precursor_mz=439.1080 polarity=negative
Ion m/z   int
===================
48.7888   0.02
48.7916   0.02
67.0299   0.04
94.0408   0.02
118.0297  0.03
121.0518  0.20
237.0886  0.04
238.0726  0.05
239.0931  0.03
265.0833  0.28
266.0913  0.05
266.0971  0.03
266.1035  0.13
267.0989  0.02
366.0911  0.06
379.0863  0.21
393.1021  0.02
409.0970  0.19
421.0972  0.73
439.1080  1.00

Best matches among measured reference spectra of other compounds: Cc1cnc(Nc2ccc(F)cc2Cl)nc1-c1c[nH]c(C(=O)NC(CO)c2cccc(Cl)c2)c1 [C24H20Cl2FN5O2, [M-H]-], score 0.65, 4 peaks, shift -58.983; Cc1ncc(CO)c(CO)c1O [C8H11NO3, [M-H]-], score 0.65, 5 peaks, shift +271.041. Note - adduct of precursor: [M-H]-. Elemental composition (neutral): C21H18ClFN6O2. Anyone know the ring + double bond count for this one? 15. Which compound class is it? Pyrimidines and pyrimidine derivatives. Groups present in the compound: alcohol, benzene ring, pyridine, pyrazole, pyrimidine, aryl fluoride, aryl chloride. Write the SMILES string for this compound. Cn1nccc1Nc1nccc(-c2ccn(C(CO)c3ccc(Cl)c(F)c3)c(=O)c2)n1. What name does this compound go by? Ravoxertinib. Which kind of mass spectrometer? Orbitrap ID-X, MSn scans merged into one pseudo-MS2. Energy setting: stepped or merged NCE 20/30/40/60.
